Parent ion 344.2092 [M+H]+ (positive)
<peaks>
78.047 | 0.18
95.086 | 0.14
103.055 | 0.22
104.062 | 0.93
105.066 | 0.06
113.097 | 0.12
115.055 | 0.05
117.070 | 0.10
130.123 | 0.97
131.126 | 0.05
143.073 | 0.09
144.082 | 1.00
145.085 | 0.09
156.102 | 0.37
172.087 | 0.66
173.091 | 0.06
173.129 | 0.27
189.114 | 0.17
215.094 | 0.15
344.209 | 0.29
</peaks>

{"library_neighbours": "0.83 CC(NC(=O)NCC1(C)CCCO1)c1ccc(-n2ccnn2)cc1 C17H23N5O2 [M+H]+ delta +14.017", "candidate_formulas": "C15H26FN5O3 (-0.1 ppm), C17H30ClN3O2 (-2.1 ppm), C18H25N5O2 (+3.2 ppm), C11H30FN7S2 (+9.1 ppm); 27 CHNOPSFCl formulas within 10 ppm", "formula": "C18H25N5O2", "precursor_ion": "C18H26N5O2+", "fragments": "173.129 C8H17N2O2+, 172.087 C10H10N3+, 156.102 C8H14NO2+, 130.123 C7H16NO+, 104.062 C8H8+", "smiles": "CC(NC(=O)NCCC1CCCCO1)c1ccc(-n2ccnn2)cc1", "instrument": "Bruker timsTOF Pro 2", "collision_energy": "20/40/60 eV combined", "ccs": "186.4"}
